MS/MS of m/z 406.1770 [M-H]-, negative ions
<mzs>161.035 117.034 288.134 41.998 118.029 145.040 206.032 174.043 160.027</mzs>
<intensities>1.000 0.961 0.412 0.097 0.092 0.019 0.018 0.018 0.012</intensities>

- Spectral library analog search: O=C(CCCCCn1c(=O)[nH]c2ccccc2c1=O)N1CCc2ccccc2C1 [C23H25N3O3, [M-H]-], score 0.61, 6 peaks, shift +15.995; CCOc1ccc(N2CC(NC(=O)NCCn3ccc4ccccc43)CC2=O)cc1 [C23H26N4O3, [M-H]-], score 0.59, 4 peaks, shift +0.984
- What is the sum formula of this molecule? C23H25N3O4
- Propose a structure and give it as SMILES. c1ccc(C(=O)NCCCN2CCOCC2)c(NC(=O)c2cc3ccccc3o2)c1
- Instrument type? Orbitrap ID-X
- Which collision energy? 60% (normalized)
